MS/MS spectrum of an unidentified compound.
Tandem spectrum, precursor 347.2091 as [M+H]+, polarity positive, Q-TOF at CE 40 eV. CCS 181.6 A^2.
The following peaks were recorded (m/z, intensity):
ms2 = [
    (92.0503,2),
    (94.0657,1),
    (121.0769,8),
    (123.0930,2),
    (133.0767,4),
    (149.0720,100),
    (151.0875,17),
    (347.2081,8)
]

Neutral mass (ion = [M+H]+): 347.2091 - 1.0073 = 346.2018 Da.
Of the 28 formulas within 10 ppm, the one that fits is C18H26N4O3 (+3.8 ppm, RDBE 8).
Fragment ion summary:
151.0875 C8H11N2O+, loss of C10H16N2O2
149.0720 C8H9N2O+, loss of C10H18N2O2
133.0767 C8H9N2+, loss of C10H18N2O3
121.0769 C7H9N2+, loss of C11H18N2O3
Thus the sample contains (2R,3S)-2-{1-[4-(dimethylamino)pyridine-3-carbonyl]piperidin-4-yl}oxolane-3-carboxamide (C18H26N4O3), drawn as CN(C)c1ccncc1C(=O)N1CCC(C2OCCC2C(N)=O)CC1.
